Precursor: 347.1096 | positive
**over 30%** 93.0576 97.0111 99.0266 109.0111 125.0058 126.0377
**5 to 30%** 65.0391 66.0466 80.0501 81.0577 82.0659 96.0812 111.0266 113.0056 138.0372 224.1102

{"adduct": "[M+H]+", "formula": "C14H22N2O4S2", "smiles": "CC(=O)NCCc1ccc(S(=O)(=O)N2CC(C)C(CO)C2)s1", "instrument": "Bruker timsTOF Pro 2", "collision_energy": "60 eV", "ccs": "168.8"}
